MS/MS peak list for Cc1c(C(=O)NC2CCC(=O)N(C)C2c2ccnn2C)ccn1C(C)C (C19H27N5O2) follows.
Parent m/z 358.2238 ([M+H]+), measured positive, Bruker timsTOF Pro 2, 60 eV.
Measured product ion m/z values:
HIGH (> 30 %): [108.045 [C6H6NO+]]
MID (5–30 %): [80.050 [C5H6N+]	150.092 [C9H12NO+]]
